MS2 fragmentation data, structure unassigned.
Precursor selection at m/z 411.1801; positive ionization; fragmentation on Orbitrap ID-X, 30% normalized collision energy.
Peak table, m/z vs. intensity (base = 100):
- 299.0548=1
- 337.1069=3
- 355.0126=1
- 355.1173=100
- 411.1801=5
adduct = [M+H]+
neutral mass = 410.1729
precursor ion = C24H27O6+
fragments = 355.1173 C20H19O6+; 337.1069 C20H17O5+
neutral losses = C4H8 (butene) to 355.1173
formula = C24H26O6
rdbe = 12
class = Benzopyrans
np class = Shikimates and Phenylpropanoids / Xanthones / Plant xanthones
groups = phenol; methoxy; benzene ring; prenyl
smiles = C(Cc1c(OC)c(O)cc2oc3cc(O)c4c(c3c(=O)c12)OC(C)(C)CC4)=C(C)C
name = 1-Isomangostin
